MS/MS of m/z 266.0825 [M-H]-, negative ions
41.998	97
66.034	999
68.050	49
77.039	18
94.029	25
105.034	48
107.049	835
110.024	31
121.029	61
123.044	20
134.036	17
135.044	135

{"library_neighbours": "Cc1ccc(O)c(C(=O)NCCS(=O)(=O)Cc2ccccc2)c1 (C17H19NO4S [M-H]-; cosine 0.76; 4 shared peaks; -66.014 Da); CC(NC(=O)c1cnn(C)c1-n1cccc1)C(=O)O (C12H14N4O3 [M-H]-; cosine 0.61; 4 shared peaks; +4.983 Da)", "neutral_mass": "267.0907", "formula": "C13H14FNO4", "fragments": "135.044 C8H7O2-; 107.049 C7H7O-; 68.050 C4H6N-; 66.034 C4H4N-; 41.998 CNO-", "smiles": "O=C(OCc1ccccc1)N1CC(F)CC1C(=O)O", "instrument": "Orbitrap ID-X", "collision_energy": "NCE 60"}
